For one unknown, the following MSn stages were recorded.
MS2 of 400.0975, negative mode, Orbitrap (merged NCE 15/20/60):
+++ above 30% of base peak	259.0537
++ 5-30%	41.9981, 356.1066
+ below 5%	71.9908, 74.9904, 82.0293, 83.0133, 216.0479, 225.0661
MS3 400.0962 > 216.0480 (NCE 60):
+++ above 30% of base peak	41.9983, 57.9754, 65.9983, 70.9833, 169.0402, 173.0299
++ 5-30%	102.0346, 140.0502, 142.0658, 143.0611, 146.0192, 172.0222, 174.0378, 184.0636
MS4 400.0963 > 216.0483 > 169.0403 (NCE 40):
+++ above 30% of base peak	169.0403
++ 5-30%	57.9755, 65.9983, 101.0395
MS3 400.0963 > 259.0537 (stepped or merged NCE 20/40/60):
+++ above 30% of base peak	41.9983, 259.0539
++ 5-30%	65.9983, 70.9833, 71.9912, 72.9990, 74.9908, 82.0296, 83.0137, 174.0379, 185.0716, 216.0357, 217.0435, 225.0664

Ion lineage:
C19H18N3O5S- -(C6H7NO3)-> C13H11N2O2S-
Adduct: [M-H]-
Formula: C19H19N3O5S
Class: Organic acids and derivatives > Carboxylic acids and derivatives > Amino acids, peptides, and analogues
Name: oxacillin
Smiles: Cc1onc(-c2ccccc2)c1C(=O)NC1C(=O)N2C1SC(C)(C)C2C(=O)O
